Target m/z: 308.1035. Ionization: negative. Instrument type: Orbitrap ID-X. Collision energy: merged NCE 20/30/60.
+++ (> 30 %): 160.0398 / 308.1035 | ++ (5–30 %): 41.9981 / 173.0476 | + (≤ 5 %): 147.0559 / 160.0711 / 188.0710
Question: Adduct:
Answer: [M-H]-
Question: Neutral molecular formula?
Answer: C17H15N3O3
Question: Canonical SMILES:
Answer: Cc1ccc2c(c1)C(=O)N(C(C)C(=O)Nc1cccnc1)C2=O
